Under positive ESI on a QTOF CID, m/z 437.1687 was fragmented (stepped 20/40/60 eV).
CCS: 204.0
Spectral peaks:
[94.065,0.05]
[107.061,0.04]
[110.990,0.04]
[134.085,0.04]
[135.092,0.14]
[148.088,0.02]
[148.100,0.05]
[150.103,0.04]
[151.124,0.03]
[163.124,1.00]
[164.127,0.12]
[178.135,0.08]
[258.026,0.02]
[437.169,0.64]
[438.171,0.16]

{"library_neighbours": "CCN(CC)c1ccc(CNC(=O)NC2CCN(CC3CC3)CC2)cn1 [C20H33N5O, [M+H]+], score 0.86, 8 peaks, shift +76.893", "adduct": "[M+H]+", "neutral_mass": "436.1603", "formula": "C20H28N4O3S2", "fragments": "178.135 C10H16N3+, 163.124 C10H15N2+, 150.103 C8H12N3+, 148.100 C9H12N2+, 135.092 C8H11N2+, 110.990 C5H3OS+, 107.061 C6H7N2+, 94.065 C6H8N+", "smiles": "CCN(CC)c1ccc(CNC(=O)c2sccc2S(=O)(=O)N2CCCCC2)cn1"}
